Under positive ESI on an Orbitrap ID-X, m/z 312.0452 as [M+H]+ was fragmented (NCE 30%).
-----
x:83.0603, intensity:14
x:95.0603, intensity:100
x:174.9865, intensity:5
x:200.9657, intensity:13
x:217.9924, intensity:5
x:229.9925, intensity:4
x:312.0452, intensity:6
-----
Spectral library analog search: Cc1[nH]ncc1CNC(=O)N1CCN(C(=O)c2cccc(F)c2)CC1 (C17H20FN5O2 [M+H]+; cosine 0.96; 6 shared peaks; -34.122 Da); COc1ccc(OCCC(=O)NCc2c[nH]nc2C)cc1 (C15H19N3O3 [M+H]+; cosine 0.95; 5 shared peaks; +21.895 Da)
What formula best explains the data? C11H14BrN5O
Major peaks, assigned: 229.9925 C7H9BrN3O+; 217.9924 C6H9BrN3O+; 200.9657 C6H6BrN2O+; 174.9865 C5H8BrN2+; 95.0603 C5H7N2+; 83.0603 C4H7N2+
Detected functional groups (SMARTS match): amide, pyrazole, aryl bromide
Canonical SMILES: Cc1nn(C)c(C(=O)NCc2cnn(C)c2)c1Br
